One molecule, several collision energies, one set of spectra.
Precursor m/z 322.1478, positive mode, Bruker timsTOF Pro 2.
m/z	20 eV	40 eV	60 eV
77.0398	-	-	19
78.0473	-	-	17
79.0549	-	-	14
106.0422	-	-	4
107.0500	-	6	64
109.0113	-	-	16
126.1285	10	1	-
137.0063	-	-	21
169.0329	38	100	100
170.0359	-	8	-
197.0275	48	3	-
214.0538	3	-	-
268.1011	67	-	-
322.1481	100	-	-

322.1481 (C17H24NO3S+) is most intense at low collision energy but is overtaken by 169.0329 (C8H9O2S+) at high collision energy.
Adduct: [M+H]+
Fragments: 268.1011 C13H18NO3S+; 197.0275 C9H9O3S+; 169.0329 C8H9O2S+; 137.0063 C7H5OS+; 109.0113 C6H5S+; 107.0500 C7H7O+; 79.0549 C6H7+; 78.0473 C6H6+
Formula: C17H23NO3S
Smiles: CS(=O)(=O)c1ccccc1CC(=O)N(CC1CC1)C1CCC1
